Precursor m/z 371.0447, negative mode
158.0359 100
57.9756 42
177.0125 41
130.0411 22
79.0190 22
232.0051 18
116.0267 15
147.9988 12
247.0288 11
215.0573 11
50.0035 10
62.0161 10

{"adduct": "[M-H]-", "formula": "C16H12N4O5S", "groups": "ester; methoxy; thioether; furan; pyrazole", "smiles": "COC(=O)c1ccc(CSc2n[nH]c(=O)c3cc(-c4ccco4)nn23)o1", "name": "METHYL 5-({[2-(FURAN-2-YL)-4-OXO-4H,5H-PYRAZOLO[1,5-D][1,2,4]TRIAZIN-7-YL]SULFANYL}METHYL)FURAN-2-CARBOXYLATE", "instrument": "Orbitrap ID-X, MSn scans merged into one pseudo-MS2", "collision_energy": "merged NCE 15/20/40/60"}
